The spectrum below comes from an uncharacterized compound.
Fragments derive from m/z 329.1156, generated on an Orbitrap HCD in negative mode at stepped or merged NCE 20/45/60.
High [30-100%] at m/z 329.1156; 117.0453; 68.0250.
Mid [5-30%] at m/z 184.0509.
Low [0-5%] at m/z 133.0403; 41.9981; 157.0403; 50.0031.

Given [M-H]-, one obtains M = 329.1156 + 1.0073 = 330.1229 Da.
The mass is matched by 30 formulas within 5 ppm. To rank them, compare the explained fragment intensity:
C18H14N6O -0.1 ppm, 100%
C10H18N8O3S +1.9 ppm, 100%
C15H15FN6O2 -3.6 ppm, 100%
Tie-break: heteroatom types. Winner C18H14N6O (-0.1 ppm, RDBE 15); runner-up C10H18N8O3S needs more element kinds.
Product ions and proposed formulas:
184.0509 C10H6N3O-, loss of C8H7N3
68.0250 C2H2N3-, loss of C16H11N3O
41.9981 CNO-, loss of C17H13N5; cyanate
Fragment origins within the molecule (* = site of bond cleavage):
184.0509 *C(=O)Nc1ccc(-n2ccnc2)cc1
68.0250 *n1cnnc1
The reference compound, O=C(Nc1ccc(-n2ccnc2)cc1)c1ccc(-n2cnnc2)cc1, has the formula C18H14N6O.
